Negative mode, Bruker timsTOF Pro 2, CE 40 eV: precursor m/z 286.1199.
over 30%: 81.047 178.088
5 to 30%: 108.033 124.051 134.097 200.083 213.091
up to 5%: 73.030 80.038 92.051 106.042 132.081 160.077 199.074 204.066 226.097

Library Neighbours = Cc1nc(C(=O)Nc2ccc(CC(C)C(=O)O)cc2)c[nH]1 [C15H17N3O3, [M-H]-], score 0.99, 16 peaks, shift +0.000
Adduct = [M-H-H2O]-
Candidate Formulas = C15H19N3O4 (+0.6 ppm), C10H22F3N3O2S (-2.4 ppm), C10H20ClN7O2 (+3.4 ppm); 26 CHNOPSFCl formulas within 10 ppm
Formula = C15H19N3O4
Smiles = NC(=O)C1COCCN1C(=O)c1ccnc(OC2CCC2)c1
